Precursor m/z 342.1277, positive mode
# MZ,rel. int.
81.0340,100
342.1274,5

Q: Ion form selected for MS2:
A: [M+H]+
Q: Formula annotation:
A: C18H19N3O2S
Q: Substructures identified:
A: thioether, benzene ring, furan
Q: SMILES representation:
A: Cc1ccc(-c2nnc(SC3CCOC3)n2Cc2ccco2)cc1
Q: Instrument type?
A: Bruker timsTOF Pro 2
Q: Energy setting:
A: 20/40/60 eV combined
Q: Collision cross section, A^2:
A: 181.0
